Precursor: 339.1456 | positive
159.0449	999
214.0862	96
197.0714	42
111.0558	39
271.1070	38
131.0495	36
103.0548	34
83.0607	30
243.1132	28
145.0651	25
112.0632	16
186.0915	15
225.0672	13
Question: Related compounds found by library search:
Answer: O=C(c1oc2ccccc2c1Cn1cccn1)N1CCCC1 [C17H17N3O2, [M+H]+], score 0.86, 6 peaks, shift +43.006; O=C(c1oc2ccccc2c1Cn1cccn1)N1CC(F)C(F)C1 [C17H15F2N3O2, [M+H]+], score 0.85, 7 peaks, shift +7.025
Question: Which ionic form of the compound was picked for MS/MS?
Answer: [M+H]+
Question: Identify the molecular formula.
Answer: C18H18N4O3
Question: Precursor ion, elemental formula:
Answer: C18H19N4O3+
Question: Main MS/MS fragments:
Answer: 271.1070 C15H15N2O3+, 214.0862 C13H12NO2+, 197.0714 C12H9N2O+, 159.0449 C10H7O2+, 111.0558 C5H7N2O+
Question: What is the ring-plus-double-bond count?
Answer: 12
Question: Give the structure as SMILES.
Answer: C1(=O)CN(C(=O)c2oc3ccccc3c2Cn2cccn2)CC(C)N1
Question: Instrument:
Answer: Bruker timsTOF Pro 2
Question: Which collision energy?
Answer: 40 eV
Question: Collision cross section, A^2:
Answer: 181.4
